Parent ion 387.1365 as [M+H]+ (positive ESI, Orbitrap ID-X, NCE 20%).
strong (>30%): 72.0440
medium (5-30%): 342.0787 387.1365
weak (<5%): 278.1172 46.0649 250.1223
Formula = C20H22N2O4S
Smiles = CN(C)C(=O)C1c2ccccc2-c2ccccc2C(C(=O)N(C)C)S1(=O)=O
